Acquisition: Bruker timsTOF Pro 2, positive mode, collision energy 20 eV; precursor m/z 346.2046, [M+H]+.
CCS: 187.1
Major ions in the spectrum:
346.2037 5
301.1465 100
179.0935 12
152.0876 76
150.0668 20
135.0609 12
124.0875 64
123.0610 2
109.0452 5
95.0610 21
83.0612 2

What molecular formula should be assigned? C18H24FN5O
Interpreted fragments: 301.1465 C16H18FN4O+; 179.0935 C8H11N4O+; 152.0876 C9H11FN+; 150.0668 C7H8N3O+; 124.0875 C6H10N3+
Rings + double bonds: 9
Identify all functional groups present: tertiary amine, urea, benzene ring, pyrazole, aryl fluoride
Output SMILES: CN(C)C(CNC(=O)NC1CC1c1ccc(F)cc1)c1cnn(C)c1
Which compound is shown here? 1-[2-(dimethylamino)-2-(1-methyl-1H-pyrazol-4-yl)ethyl]-3-[(1R,2S)-2-(4-fluorophenyl)cyclopropyl]urea
